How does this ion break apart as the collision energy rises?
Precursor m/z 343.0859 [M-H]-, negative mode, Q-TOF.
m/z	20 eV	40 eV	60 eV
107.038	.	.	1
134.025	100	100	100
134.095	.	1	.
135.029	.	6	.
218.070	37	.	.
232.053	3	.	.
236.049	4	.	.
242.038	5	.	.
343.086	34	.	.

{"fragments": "218.070 C11H10N2O3-, 134.025 C7H4NO2-", "formula": "C18H17ClN2O3", "smiles": "O=C1CCC(C(=O)Nc2ccccc2OCc2cccc(Cl)c2)N1"}
